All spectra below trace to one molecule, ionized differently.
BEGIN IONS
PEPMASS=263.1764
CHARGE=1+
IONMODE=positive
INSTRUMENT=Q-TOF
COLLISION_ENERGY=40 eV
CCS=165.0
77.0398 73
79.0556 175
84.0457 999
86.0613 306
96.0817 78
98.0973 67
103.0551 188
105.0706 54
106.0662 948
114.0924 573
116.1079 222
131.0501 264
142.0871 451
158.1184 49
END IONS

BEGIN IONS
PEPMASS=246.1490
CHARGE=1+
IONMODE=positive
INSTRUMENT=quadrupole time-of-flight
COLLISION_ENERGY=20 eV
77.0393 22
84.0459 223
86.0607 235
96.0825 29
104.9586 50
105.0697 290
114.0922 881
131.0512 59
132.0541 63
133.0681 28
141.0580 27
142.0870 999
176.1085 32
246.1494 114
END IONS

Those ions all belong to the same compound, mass 262.1691 from 263.1764 as [M+H]+; 262.1683 from 246.1490 as [M+H-NH3]+.
{"formula": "C15H22N2O2", "fragments": "from the [M+H]+ precursor, 142.0871 C7H12NO2+, 114.0924 C6H12NO+, 106.0662 C7H8N+, 86.0613 C4H8NO+, 84.0457 C4H6NO+", "smiles": "NC(CC(=O)N1CCCOC(C)C1)c1ccccc1"}
